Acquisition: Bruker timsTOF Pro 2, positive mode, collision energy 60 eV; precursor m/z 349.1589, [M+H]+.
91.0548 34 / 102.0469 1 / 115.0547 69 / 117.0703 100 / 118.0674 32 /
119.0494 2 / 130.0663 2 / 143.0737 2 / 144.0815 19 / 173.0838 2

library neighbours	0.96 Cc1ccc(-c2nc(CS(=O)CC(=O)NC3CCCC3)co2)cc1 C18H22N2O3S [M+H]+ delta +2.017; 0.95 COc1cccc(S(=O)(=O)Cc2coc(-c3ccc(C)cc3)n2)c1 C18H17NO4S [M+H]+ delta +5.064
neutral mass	348.1508
formula	C18H24N2O3S
name	2-{[2-(4-methylphenyl)-1,3-oxazol-4-yl]methanesulfinyl}-N-(pentan-3-yl)acetamide
smiles	CCC(CC)NC(=O)CS(=O)Cc1coc(-c2ccc(C)cc2)n1
